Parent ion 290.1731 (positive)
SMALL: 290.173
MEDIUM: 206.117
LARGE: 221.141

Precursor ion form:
[M+H]+
Which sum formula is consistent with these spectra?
C13H19N7O
Annotate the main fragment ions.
221.141 C11H17N4O+
Total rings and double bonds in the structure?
8
Functional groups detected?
methoxy, piperidine, pyrimidine
Structure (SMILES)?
COc1c(N)ncnc1N1CCC(Cn2cnnc2)CC1
Instrument:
Bruker timsTOF Pro 2
Energy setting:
20 eV
CCS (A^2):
160.3
